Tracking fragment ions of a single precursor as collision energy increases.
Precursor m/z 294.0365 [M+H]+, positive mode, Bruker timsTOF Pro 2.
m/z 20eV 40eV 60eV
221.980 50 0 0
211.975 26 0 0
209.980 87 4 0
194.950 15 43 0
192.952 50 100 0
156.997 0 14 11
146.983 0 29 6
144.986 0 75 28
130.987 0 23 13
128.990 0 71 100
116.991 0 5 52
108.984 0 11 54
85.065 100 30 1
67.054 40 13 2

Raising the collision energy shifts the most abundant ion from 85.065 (C5H9O+) to 128.990 (C6H3ClF+).
Fragment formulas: 221.980 C7H6ClFNO2S+; 209.980 C6H6ClFNO2S+; 192.952 C6H3ClFO2S+; 128.990 C6H3ClF+; 108.984 C6H2Cl+; 85.065 C5H9O+; 67.054 C5H7+. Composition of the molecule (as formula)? C11H13ClFNO3S. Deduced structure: c1c(Cl)ccc(S(=O)(=O)NCC2CCCO2)c1F.
